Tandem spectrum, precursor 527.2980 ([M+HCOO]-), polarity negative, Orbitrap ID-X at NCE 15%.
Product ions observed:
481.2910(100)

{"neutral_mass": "482.3005", "candidate_formulas": "C26H38N6O3 (-1.5 ppm), C24H37F3N6O (+3.5 ppm), C23H48Cl2N4S (+4.4 ppm), C24H43N4O4P (-5.0 ppm); 51 CHNOPSFCl formulas within 5 ppm", "formula": "C26H38N6O3", "neutral_losses": "CH2O2 (formic acid from the adduct) to 481.2910", "class": "Amino acids, peptides, and analogues", "smiles": "NC(=O)C(Cc1ccccc1)NC(=O)C(CCCN=C(N)N)NC(=O)C12CC3CC(CC(C3)C1)C2"}
